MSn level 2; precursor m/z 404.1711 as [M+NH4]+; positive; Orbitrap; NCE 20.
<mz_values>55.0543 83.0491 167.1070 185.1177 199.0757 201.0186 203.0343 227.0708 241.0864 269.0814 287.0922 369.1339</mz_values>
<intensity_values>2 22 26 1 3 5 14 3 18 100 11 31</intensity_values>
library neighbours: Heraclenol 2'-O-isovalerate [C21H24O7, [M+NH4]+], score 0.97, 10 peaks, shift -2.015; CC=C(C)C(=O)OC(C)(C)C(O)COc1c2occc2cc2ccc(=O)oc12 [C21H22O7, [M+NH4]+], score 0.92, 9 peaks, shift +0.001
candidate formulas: C21H22O7 (+1.9 ppm), C15H23F4N2O3P (-2.5 ppm), C16H24Cl2N6O (-4.1 ppm); 63 CHNOPSFCl formulas within 5 ppm
formula: C21H22O7
fragments: 369.1339 C21H21O6+, 269.0814 C16H13O4+, 167.1070 C10H15O2+
smiles: CC=C(C)C(=O)OC(COc1c2occc2cc2ccc(=O)oc12)C(C)(C)O
name: Tomasin
